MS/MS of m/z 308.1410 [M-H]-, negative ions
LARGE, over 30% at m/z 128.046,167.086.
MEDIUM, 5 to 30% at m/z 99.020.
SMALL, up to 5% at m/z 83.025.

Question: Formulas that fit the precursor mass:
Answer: C9H21FN7O2P (+1.4 ppm), C18H19N3O2 (+1.8 ppm), C16H24NO3P (-3.6 ppm), C13H25FNO4P (-7.3 ppm); 27 CHNOPSFCl formulas within 10 ppm
Question: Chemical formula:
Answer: C18H19N3O2
Question: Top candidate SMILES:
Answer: O=C1NCC(C(=O)NCC(c2ccccc2)c2ccccc2)N1
Question: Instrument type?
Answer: Bruker timsTOF Pro 2
Question: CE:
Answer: 20 eV
Question: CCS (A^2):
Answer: 178.4
